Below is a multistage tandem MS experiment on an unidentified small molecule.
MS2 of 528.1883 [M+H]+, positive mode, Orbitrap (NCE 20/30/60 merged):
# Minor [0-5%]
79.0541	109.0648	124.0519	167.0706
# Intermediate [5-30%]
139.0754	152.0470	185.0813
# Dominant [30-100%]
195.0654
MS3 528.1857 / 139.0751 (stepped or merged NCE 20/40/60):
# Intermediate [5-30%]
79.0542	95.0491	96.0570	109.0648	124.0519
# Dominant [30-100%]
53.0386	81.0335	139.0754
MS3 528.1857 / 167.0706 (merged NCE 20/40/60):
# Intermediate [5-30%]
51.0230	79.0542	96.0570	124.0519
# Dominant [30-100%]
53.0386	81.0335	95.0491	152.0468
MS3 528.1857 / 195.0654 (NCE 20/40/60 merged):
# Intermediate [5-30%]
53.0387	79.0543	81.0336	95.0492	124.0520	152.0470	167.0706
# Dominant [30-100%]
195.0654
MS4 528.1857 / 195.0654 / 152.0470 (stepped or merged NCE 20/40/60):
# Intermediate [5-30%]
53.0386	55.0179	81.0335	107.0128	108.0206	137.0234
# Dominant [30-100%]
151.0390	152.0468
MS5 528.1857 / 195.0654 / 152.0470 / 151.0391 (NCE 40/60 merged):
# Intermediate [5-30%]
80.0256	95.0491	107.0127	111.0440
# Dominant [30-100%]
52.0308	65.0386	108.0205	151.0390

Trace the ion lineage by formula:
C27H30NO10+, minus C19H19NO8 gives C8H11O2+
C27H30NO10+, minus C18H19NO7 gives C9H11O3+
C27H30NO10+, minus C17H19NO6 gives C10H11O4+, minus C2H3O gives C8H8O3+, minus H gives C8H7O3+
- What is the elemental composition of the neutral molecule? C27H29NO10
- Which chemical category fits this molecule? Benzenoids > Benzene and substituted derivatives > Benzoic acids and derivatives
- SMILES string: COc1cc(C(=O)OCc2cccc(COC(=O)c3cc(OC)c(OC)c(OC)c3)n2)cc(OC)c1OC
- Putative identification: Pirozadil
